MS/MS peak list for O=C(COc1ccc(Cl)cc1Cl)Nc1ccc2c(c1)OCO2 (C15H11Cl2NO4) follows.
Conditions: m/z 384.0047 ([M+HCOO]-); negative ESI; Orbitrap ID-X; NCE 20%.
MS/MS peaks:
  m/z 337.9982: 1000 <C15H10Cl2NO4->
  m/z 160.9557: 701 <C6H3Cl2O->
  m/z 200.9503: 58 <C8H3Cl2O2->
  m/z 279.9926: 33 <C13H8Cl2NO2->
